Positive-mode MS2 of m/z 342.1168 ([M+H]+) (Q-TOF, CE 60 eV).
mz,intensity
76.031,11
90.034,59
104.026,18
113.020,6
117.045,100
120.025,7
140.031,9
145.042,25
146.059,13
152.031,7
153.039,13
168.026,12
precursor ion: C17H14F2N5O+
formula: C17H13F2N5O
smiles: O=C(c1ccc(-n2cnnn2)cc1)N1CCCc2cc(F)c(F)cc21
